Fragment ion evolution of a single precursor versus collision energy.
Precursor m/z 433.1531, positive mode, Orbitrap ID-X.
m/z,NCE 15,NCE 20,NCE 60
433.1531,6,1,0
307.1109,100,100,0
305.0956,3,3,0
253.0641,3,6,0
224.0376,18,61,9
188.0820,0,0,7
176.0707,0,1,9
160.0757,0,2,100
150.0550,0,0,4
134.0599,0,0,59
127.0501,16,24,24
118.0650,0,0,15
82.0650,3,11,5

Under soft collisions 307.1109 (C15H19N2O3S+) leads; under hard collisions 160.0757 (C10H10NO+) leads.
- Ionization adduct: [M+H]+
- Which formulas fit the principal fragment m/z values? 307.1109 C15H19N2O3S+; 224.0376 C10H10NO3S+; 160.0757 C10H10NO+; 134.0599 C8H8NO+; 127.0501 C5H7N2O2+; 118.0650 C8H8N+; 82.0650 C5H8N+
- Which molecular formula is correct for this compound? C20H24N4O5S
- Please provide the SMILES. COc1cnc(OC2CCN(S(=O)(=O)c3ccc4c(c3)CCN4C(C)=O)CC2)nc1
- Compound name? 1-[5-({4-[(5-methoxypyrimidin-2-yl)oxy]piperidin-1-yl}sulfonyl)-2,3-dihydro-1H-indol-1-yl]ethan-1-one
